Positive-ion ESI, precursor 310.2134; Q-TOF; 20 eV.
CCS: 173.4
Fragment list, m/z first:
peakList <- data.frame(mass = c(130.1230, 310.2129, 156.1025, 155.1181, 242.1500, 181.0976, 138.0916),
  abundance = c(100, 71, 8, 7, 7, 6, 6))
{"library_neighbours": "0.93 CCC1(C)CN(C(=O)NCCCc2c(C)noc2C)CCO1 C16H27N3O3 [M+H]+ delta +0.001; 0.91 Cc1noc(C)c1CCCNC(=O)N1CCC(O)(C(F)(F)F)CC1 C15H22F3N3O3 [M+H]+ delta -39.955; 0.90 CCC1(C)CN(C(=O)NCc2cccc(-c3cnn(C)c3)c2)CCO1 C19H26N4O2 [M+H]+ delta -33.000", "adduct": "[M+H]+", "formula": "C16H27N3O3", "smiles": "CCC1(C)CN(C(=O)NCC(C)c2c(C)noc2C)CCO1"}
